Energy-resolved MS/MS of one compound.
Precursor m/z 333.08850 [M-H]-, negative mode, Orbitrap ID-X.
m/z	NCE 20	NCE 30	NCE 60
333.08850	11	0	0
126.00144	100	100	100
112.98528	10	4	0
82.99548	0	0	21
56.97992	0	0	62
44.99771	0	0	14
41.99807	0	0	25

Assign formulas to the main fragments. 126.00144 C5H4NOS-; 41.99807 CNO-. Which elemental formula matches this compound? C14H17F3N2O2S. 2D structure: NC(=O)c1ccc(C(=O)NCC2CCC(C(F)(F)F)CC2)s1.
